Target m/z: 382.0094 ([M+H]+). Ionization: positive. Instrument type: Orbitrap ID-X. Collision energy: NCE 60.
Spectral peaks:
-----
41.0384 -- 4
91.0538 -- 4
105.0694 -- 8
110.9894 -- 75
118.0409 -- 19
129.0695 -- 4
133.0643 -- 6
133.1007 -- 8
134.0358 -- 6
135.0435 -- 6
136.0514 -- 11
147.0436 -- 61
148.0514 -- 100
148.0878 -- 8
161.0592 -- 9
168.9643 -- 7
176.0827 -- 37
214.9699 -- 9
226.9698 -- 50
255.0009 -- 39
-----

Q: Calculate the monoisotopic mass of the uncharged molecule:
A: 381.0034
Q: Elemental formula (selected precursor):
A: C16H17BrNO3S+
Q: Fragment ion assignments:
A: 148.0514 C9H8O2+; 147.0436 C9H7O2+; 110.9894 C5H3OS+
Q: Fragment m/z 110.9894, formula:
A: C5H3OS+
Q: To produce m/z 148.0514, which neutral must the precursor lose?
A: C7H9BrNOS
Q: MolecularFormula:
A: C16H16BrNO3S
Q: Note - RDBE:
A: 9
Q: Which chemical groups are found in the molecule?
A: amide; benzene ring; thiophene; aryl bromide
Q: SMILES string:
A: CC(NC(=O)c1cccs1)c1cc2c(cc1Br)OCCCO2
